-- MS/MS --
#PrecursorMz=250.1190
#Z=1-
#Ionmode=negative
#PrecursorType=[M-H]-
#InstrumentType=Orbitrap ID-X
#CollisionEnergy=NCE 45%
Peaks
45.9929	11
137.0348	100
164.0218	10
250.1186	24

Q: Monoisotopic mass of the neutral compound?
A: 251.1270
Q: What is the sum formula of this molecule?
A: C12H17N3O3
Q: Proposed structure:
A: CC(C)CC(N)C(=O)Nc1ccc([N+](=O)[O-])cc1
